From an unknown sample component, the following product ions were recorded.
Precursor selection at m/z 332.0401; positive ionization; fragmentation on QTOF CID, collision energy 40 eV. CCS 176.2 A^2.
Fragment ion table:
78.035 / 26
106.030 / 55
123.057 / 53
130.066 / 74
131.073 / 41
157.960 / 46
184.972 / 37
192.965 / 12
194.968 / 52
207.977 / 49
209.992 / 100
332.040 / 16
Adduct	[M+H]+
Formula	C15H14BrN3O
Name	N-[(5-bromopyridin-3-yl)(cyclopropyl)methyl]pyridine-4-carboxamide
Smiles	O=C(NC(c1cncc(Br)c1)C1CC1)c1ccncc1
